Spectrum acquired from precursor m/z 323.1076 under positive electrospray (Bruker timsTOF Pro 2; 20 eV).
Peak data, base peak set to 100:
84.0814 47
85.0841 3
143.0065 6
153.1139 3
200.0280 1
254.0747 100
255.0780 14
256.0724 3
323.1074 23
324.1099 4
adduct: [M+H]+
precursor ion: C15H17ClFN4O+
formula: C15H16ClFN4O
rdbe: 9
groups: amide, benzene ring, piperidine, aryl fluoride, aryl chloride
smiles: O=C(Cc1ccc(F)cc1Cl)N1CCC(n2ccnn2)CC1
